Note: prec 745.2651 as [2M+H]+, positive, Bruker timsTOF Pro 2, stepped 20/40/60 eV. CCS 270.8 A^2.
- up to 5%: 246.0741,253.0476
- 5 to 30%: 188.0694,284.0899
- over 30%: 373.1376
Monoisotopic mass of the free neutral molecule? 372.1297. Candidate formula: C17H19F3N2O4. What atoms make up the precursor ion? C34H39F6N4O8+. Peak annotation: 246.0741 C11H11F3NO2+. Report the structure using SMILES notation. CN(CC(=O)O)C(=O)C1CCC(=O)N(C)C1c1ccc(C(F)(F)F)cc1.
